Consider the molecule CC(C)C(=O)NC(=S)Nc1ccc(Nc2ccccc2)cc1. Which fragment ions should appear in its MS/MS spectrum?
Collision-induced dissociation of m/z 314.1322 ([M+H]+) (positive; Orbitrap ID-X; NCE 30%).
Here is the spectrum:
tall:
88.075; 227.064
medium:
185.107; 244.091; 314.131
short:
151.086
